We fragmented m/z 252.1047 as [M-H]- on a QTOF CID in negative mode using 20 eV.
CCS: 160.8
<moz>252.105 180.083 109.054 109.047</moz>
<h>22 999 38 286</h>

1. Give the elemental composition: C13H16FNO3
2. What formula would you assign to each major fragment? 180.083 C10H11FNO-, 109.054 C6H7NO-, 109.047 C7H6F-
3. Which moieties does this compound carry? carboxylic acid, amide, benzene ring, aryl fluoride
4. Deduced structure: CCN(CCC(=O)O)C(=O)c1cc(F)ccc1C
